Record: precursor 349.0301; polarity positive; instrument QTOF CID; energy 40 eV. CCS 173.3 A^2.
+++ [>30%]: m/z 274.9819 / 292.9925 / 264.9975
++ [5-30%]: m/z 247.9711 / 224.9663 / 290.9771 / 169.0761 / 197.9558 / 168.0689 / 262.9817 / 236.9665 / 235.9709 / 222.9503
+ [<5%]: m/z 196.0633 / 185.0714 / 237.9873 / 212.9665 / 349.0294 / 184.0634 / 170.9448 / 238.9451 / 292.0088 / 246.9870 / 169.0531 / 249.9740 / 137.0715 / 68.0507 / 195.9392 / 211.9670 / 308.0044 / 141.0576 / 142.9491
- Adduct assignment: [M+H]+
- Which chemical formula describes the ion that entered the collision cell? C14H14BrN4O2+
- So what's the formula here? C14H13BrN4O2
- Structural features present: aniline nitrogen; benzene ring; pyrrolidine; aryl bromide
- Identify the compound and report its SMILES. C1(c2nc(C)no2)CCN(c2nc3cc(Br)ccc3o2)C1
